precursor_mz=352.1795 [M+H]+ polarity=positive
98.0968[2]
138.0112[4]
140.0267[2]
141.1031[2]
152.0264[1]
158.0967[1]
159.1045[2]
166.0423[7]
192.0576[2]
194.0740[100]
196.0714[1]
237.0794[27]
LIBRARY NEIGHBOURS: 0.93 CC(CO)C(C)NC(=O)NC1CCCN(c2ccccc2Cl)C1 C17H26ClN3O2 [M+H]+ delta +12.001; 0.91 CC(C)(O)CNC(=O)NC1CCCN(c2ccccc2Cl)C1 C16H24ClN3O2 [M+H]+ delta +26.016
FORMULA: C18H26ClN3O2
FRAGMENTS: 237.0794 C12H14ClN2O+; 194.0740 C11H13ClN+; 166.0423 C9H9ClN+; 138.0112 C7H5ClN+
RDBE: 7
GROUPS: alcohol, aniline nitrogen, urea, benzene ring, piperidine, aryl chloride
SMILES: CN(CC1(CO)CC1)C(=O)NC1CCCN(c2ccccc2Cl)C1
NAME: 1-[1-(2-chlorophenyl)piperidin-3-yl]-3-{[1-(hydroxymethyl)cyclopropyl]methyl}-3-methylurea
INSTRUMENT: Bruker timsTOF Pro 2
COLLISION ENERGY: 40 eV
CCS: 181.6
